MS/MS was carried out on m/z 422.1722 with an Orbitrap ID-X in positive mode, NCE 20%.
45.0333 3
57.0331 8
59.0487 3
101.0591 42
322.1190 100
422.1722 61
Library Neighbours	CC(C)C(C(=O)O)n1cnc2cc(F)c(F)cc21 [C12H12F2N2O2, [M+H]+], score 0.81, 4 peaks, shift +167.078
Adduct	[M+H]+
Formula	C23H23N3O5
Smiles	O=c1nc(OCC2COCCO2)cc2n1CCc1cc(OCc3ccccn3)ccc1-2
Name	GPR84 antagonist 8
